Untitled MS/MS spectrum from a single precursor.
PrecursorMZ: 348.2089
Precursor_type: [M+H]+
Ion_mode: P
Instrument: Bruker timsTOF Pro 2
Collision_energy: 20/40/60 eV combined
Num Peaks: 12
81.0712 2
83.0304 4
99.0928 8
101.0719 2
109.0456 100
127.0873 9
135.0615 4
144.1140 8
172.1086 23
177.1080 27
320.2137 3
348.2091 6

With [M+H]+ as the ion type, we get M = 348.2089 - 1.0073 = 347.2016.
Taking C19H26FN3O2 from the 29 candidates at 10 ppm (+2.1 ppm error, RDBE 8).
MS2 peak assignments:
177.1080 C12H14F+, loss of C7H13N3O2
172.1086 C7H14N3O2+, loss of C12H13F
127.0873 C6H11N2O+, loss of C13H16FNO
109.0456 C7H6F+, loss of C12H21N3O2; fluorobenzyl
99.0928 C5H11N2+, loss of C14H16FNO2
Bond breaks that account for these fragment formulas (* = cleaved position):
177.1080 *C(c1ccc(F)cc1)C1CCCC1
172.1086 *NC(=O)CN1CCN(C)C(=O)C1
127.0873 *CN1CCN(C)C(=O)C1
109.0456 *C(*)c1ccc(F)cc1
Candidate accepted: CN1CCN(CC(=O)NC(c2ccc(F)cc2)C2CCCC2)CC1=O, C19H26FN3O2.
